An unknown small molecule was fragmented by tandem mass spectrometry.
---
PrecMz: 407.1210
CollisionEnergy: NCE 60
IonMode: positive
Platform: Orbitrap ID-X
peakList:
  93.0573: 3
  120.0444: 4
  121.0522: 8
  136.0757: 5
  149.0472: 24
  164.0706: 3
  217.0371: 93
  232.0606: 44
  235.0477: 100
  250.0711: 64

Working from [M+H]+: M = 407.1210 - 1.0073 = 406.1137 Da.
Only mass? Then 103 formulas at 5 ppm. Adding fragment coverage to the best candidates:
C18H14N8O4 -0.2 ppm, 100%
C18H19F5N2OS -0.3 ppm, 92%
C16H16F2N8OS +0.3 ppm, 92%
C20H17F3N2O4 -0.8 ppm, 100%
C11H19F4N6O4P -1.1 ppm, 100%
While C20H17F3N2O4 and C18H14N8O4 explain an equal share of the peaks, the assignment goes to C20H17F3N2O4 (-0.8 ppm, RDBE 12).
Fragments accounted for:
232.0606 C12H10NO4+, loss of C8H8F3N
217.0371 C11H7NO4+, loss of C9H11F3N
164.0706 C9H10NO2+, loss of C11H8F3NO2
136.0757 C8H10NO+, loss of C12H8F3NO3
Suggested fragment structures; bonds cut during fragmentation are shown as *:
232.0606 *C(=O)c1c(O)c2c(OC)cccc2n(C)c1=O
136.0757 *C(=O)N(C)c1ccc(*)cc1
Which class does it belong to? Benzenoids > Benzene and substituted derivatives > Anilides
The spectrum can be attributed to Tasquinimod, C20H17F3N2O4, COc1cccc2c1c(O)c(C(=O)N(C)c1ccc(C(F)(F)F)cc1)c(=O)n2C.
